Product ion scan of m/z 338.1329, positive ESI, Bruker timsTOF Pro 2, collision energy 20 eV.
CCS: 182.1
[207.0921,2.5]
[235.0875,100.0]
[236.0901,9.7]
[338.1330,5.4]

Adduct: [M+H]+
Candidate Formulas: C19H19N3OS (+2.2 ppm), C8H19ClF3N7O2 (+4.6 ppm), C13H21F2N3O3S (-4.6 ppm); 58 CHNOPSFCl formulas within 10 ppm
Formula: C19H19N3OS
Fragments: 235.0875 C15H11N2O+
Smiles: N#Cc1ccc(CNc2cccc(C(=O)N3CCSCC3)c2)cc1
